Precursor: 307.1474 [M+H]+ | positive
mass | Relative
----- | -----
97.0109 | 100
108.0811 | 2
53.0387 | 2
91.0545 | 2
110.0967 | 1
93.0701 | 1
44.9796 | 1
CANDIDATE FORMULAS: C16H22N2O2S (-0.2 ppm), C14H16F2N6 (-1.1 ppm), C14H24FO4P (+1.6 ppm), C11H22F4N2OS (+4.0 ppm); 15 CHNOPSFCl formulas within 5 ppm
FORMULA: C16H22N2O2S
FRAGMENTS: 97.0109 C5H5S+
SMILES: CC(=O)N1CCC2(CC1)CC2N(Cc1ccsc1)C(C)=O
INSTRUMENT: Orbitrap ID-X
COLLISION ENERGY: NCE 60%
